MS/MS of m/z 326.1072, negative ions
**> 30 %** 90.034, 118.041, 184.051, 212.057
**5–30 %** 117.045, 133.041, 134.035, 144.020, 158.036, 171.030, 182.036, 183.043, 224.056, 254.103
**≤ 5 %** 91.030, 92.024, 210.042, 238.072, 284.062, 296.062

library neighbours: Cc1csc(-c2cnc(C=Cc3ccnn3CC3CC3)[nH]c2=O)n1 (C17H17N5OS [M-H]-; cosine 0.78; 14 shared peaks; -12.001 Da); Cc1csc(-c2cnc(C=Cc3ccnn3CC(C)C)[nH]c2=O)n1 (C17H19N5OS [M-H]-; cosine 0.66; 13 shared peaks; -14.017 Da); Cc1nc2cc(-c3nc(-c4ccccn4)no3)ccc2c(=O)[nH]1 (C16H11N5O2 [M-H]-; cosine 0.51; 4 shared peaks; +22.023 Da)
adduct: [M-H]-
neutral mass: 327.1154
formula: C16H17N5OS
neutral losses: C3H6 (propene) to 284.062
smiles: Cc1csc(-c2cnc(C=Cc3ccnn3C(C)C)[nH]c2=O)n1
name: 5-(4-methyl-1,3-thiazol-2-yl)-2-{2-[1-(propan-2-yl)-1H-pyrazol-5-yl]ethenyl}-3,4-dihydropyrimidin-4-one
instrument: Bruker timsTOF Pro 2
collision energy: 60 eV
ccs: 199.7
